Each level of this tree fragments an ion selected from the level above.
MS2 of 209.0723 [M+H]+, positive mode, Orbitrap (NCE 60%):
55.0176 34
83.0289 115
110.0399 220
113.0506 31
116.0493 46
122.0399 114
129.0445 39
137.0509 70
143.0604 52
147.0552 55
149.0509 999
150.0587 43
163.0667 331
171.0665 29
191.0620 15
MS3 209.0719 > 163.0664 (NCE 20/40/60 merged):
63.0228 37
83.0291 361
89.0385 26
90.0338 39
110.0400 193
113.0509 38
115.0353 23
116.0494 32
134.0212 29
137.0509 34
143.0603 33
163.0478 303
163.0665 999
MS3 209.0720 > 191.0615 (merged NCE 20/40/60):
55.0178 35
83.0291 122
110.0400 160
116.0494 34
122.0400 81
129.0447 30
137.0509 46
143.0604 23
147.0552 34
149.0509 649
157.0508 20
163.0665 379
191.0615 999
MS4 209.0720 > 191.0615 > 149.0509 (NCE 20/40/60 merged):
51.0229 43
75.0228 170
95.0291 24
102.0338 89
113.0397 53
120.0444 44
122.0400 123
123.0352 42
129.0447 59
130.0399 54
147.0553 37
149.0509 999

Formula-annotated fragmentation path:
C10H10FN2O2+ -(CH2O2)-> C9H8FN2+
C10H10FN2O2+ -(H2O)-> C10H8FN2O+ -(C2H2O)-> C8H6FN2+
Write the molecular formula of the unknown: C10H9FN2O2. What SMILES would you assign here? c1(F)cccc2[nH]c(CCC(=O)O)nc12.
